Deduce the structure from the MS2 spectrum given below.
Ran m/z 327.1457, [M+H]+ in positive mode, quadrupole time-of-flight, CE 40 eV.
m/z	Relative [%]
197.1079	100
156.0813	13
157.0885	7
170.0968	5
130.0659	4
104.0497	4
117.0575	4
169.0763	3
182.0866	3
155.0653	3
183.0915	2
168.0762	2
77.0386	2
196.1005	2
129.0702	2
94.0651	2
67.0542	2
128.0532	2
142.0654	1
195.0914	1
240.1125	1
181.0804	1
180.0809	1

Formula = C17H18N4O3
Smiles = COCc1nn(Cc2nn(-c3ccccc3)c3c2CCC3)c(=O)o1
